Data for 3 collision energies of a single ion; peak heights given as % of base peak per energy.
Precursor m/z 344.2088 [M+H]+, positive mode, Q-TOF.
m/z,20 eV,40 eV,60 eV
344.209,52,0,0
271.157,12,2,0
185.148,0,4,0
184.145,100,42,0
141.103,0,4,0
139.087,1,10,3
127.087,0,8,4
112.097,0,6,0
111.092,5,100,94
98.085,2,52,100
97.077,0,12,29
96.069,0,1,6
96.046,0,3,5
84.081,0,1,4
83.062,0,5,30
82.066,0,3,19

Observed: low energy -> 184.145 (C9H18N3O+) base peak; high energy -> 98.085 (C5H10N2+) base peak.
{"fragments": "271.157 C15H19N4O+; 184.145 C9H18N3O+; 111.092 C6H11N2+; 98.085 C5H10N2+; 97.077 C5H9N2+; 83.062 C4H7N2+; 82.066 C5H8N+", "formula": "C18H25N5O2", "smiles": "CN(C)C(=O)CN1CCN(Cc2nnc(Cc3ccccc3)o2)CC1"}
